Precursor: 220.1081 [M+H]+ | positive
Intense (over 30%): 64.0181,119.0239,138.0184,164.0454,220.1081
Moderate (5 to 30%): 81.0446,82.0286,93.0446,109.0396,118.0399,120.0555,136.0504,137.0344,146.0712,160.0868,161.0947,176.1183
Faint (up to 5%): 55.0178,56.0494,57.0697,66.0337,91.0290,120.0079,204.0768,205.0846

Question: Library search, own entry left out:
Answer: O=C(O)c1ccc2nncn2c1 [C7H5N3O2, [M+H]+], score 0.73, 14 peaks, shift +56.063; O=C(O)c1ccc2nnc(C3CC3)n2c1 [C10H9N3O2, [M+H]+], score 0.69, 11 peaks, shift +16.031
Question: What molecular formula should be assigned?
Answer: C11H13N3O2
Question: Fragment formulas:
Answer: 164.0454 C7H6N3O2+; 146.0712 C8H8N3+; 136.0504 C6H6N3O+
Question: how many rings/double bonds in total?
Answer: 7
Question: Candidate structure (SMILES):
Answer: CC(C)(C)c1nnc2ccc(C(=O)O)cn12
Question: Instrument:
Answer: Orbitrap ID-X, MSn scans merged into one pseudo-MS2
Question: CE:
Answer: merged NCE 20/40/45/60
